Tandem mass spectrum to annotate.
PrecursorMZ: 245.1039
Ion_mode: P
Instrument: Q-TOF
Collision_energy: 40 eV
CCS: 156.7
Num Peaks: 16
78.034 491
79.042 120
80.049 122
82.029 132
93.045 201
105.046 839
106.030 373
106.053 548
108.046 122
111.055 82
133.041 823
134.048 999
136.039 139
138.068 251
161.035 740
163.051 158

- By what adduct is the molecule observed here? [M+H]+
- Main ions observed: 161.035 C8H5N2O2+; 134.048 C7H6N2O+; 133.041 C7H5N2O+; 106.053 C6H6N2+; 105.046 C6H5N2+
- What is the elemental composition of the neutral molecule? C12H12N4O2
- Rings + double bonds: 9
- Substructures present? amide; nitrile; pyridine
- Give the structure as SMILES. Cc1noc2ncc(C(=O)N(C)CCC#N)cc12
- Compound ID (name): N-(2-cyanoethyl)-N,3-dimethyl-[1,2]oxazolo[5,4-b]pyridine-5-carboxamide
